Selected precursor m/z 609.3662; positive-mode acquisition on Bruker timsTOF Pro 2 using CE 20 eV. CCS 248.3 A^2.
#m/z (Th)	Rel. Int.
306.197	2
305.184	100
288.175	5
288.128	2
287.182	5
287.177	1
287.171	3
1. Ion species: [2M+H]+
2. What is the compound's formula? C17H24N2O3
3. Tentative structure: Cc1noc(C)c1NC(=O)CC12CC3CC(CC(O)(C3)C1)C2
